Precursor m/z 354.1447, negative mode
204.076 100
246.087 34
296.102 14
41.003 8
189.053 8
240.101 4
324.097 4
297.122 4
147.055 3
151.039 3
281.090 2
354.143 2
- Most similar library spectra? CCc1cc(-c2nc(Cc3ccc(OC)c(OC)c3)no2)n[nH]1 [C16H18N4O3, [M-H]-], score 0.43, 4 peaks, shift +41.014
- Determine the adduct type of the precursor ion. [M-H]-
- Formula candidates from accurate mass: C12H18FN9O3 (+0.9 ppm), C16H25ClF3NO2 (-1.7 ppm), C17H20F3N3O2 (+3.4 ppm), C19H21N3O4 (-3.5 ppm); 30 CHNOPSFCl formulas within 5 ppm
- Determine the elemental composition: C19H21N3O4
- Formula, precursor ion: C19H20N3O4-
- How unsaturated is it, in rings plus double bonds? 11
- What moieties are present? ketone, methoxy, benzene ring, pyrimidine
- Proposed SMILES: c1cc(OC)ccc1C1=C(C(C)=O)C(C)Nc2c1c(=O)n(C)c(=O)n2C
- Which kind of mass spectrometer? Orbitrap ID-X
- Which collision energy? NCE 45
